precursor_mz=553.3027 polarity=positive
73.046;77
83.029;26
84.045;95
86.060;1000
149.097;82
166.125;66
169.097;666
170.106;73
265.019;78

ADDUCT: [2M+H]+
FORMULA: C15H20N2O3
FRAGMENTS: 169.097 C8H13N2O2+; 86.060 C4H8NO+; 84.045 C4H6NO+
SMILES: Cc1ccccc1OCC(C)NC(=O)C1CCC(=O)N1
NAME: N-[1-(2-methylphenoxy)propan-2-yl]-5-oxopyrrolidine-2-carboxamide
INSTRUMENT: Bruker timsTOF Pro 2
COLLISION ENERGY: 60 eV
CCS: 225.7
